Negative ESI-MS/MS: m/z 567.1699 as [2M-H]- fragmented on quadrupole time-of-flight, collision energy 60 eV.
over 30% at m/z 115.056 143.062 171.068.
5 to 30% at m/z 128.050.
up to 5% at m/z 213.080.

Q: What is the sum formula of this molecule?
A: C12H11F3N4O
Q: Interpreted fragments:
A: 171.068 C9H7N4-
Q: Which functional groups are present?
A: alcohol; benzene ring; trifluoromethyl
Q: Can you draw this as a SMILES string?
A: OC(Cn1nnnc1C=Cc1ccccc1)C(F)(F)F
Q: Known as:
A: 1,1,1-trifluoro-3-[5-(2-phenylethenyl)-1H-1,2,3,4-tetrazol-1-yl]propan-2-ol
